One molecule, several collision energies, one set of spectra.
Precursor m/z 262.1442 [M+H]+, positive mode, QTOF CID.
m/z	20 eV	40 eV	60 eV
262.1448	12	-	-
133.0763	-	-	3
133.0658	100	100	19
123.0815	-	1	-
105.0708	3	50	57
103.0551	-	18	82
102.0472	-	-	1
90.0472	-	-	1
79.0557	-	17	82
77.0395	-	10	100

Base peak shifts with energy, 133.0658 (C9H9O+) first, then 77.0395 (C6H5+) at the top of the ramp.
1. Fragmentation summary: 133.0658 C9H9O+; 105.0708 C8H9+; 103.0551 C8H7+; 79.0557 C6H7+; 77.0395 C6H5+
2. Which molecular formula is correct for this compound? C15H19NO3
3. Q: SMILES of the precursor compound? CCc1ccc(C(=O)N(CC(=O)O)CC2CC2)cc1
